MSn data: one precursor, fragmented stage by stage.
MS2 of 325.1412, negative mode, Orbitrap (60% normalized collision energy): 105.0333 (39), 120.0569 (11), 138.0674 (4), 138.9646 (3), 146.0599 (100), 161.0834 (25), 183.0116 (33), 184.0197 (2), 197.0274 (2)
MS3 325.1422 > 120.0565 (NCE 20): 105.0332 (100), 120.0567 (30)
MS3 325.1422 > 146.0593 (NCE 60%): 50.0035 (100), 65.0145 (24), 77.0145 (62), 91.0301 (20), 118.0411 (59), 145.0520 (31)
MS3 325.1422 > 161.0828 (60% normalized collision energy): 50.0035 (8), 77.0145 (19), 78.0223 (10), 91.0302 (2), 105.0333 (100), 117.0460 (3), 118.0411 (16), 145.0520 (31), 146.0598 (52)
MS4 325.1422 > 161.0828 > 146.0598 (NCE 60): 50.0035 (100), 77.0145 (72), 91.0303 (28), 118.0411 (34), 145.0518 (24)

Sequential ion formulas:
C16H17N6O2- -(C10H11N3O2)-> C6H6N3-
C16H17N6O2- -(C9H11N2O2)-> C7H6N4-
C16H17N6O2- -(C8H8N2O2)-> C8H9N4- -(CH3)-> C7H6N4-
- Fragmented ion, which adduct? [M-H]-
- What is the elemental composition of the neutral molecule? C16H18N6O2
- Give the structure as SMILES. c12ncc(NC(=O)NCc3cccnc3OC)cc1c(C)nn2C
